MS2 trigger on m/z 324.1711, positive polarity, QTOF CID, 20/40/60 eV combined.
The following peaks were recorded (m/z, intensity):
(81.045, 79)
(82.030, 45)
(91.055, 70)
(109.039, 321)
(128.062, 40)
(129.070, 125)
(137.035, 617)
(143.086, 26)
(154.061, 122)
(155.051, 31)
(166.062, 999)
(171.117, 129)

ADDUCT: [M+H]+
NEUTRAL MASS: 323.1634
PRECURSOR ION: C19H22N3O2+
FRAGMENTS: 171.117 C13H15+, 166.062 C7H8N3O2+, 137.035 C6H5N2O2+, 129.070 C10H9+, 109.039 C5H5N2O+
DIAGNOSTIC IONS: 91.055 = benzyl/tropylium
FORMULA: C19H21N3O2
RDBE: 11
GROUPS: amide; methoxy; benzene ring
SMILES: COc1ccc(C(=O)N2CC3(CCCC3)C2c2ccccc2)nn1
